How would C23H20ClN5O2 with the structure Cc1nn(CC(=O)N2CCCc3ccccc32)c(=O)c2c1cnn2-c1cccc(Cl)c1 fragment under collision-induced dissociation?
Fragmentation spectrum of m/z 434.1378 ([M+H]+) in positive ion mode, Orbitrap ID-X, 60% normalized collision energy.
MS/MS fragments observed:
273.0536 100 C13H10ClN4O+
246.0426 25
245.0586 10 C12H10ClN4+
216.0323 10
218.0478 6
81.0445 5
183.0789 4
230.0114 4 C11H5ClN3O+
177.0213 4
181.0631 3
211.0738 3
108.0554 3
189.0212 3
205.0162 2
237.0769 2 C13H9N4O+
162.0104 2
191.0367 2
